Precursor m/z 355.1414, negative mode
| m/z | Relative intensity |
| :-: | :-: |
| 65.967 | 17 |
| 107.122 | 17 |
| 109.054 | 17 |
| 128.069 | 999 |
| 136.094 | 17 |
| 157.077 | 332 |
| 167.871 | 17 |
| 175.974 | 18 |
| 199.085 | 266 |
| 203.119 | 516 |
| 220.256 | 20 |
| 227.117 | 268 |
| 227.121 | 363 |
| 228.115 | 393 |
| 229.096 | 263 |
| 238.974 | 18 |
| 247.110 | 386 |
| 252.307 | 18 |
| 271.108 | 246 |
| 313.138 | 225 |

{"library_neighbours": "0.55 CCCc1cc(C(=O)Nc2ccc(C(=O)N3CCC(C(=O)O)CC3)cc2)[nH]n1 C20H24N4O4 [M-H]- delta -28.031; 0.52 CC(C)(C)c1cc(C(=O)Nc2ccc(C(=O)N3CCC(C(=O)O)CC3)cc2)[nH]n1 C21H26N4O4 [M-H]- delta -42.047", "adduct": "[M-H]-", "formula": "C18H20N4O4", "fragments": "247.110 C13H15N2O3-, 203.119 C12H15N2O-, 157.077 C10H9N2-", "smiles": "Cc1cc(C(=O)Nc2ccc(C(=O)N3CCC(C(=O)O)CC3)cc2)n[nH]1", "instrument": "Bruker timsTOF Pro 2", "collision_energy": "40 eV", "ccs": "205.2"}
